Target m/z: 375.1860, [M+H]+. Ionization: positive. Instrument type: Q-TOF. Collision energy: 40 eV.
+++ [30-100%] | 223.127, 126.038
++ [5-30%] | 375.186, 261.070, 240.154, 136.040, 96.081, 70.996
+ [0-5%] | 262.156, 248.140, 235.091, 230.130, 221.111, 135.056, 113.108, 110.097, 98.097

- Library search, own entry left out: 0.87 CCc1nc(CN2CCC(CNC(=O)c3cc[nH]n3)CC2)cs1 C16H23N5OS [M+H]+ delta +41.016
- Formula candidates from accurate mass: C14H21F3N8O (-0.9 ppm), C10H27ClN8O5 (-1.5 ppm), C19H26N4O2S (+2.9 ppm); 78 CHNOPSFCl formulas within 10 ppm
- Neutral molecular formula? C19H26N4O2S
- Key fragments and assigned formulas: 240.154 C12H22N3S+; 223.127 C12H19N2S+; 136.040 C7H6NO2+; 126.038 C6H8NS+; 98.097 C6H12N+; 96.081 C6H10N+
- Please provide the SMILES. C(NC(=O)c1c(C)ccnc1O)C1CCN(Cc2csc(CC)n2)CC1
